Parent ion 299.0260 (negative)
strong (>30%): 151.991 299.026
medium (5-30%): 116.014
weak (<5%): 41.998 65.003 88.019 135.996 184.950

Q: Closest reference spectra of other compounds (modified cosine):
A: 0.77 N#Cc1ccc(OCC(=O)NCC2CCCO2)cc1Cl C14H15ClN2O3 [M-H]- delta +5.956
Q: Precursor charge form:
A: [M-H]-
Q: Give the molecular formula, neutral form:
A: C12H13ClN2O3S
Q: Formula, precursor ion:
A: C12H12ClN2O3S-
Q: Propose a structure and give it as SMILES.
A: C(#N)c1ccc(S(=O)(=O)NC(=O)C(C)(C)C)cc1Cl
Q: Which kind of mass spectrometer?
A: Orbitrap ID-X
Q: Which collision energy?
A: merged NCE 20/30/60
